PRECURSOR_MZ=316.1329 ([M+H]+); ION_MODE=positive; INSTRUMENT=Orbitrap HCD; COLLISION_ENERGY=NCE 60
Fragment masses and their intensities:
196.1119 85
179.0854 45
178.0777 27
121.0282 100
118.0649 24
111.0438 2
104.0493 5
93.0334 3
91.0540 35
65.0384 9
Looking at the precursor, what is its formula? C21H18NO2+. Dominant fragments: 196.1119 C14H14N+, 179.0854 C14H11+, 121.0282 C7H5O2+. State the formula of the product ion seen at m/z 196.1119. C14H14N+. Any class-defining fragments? 91.0540 = benzyl/tropylium. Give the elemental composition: C21H17NO2. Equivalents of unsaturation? 14. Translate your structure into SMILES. Oc1ccccc1C1=NC(c2ccccc2)C(c2ccccc2)O1.
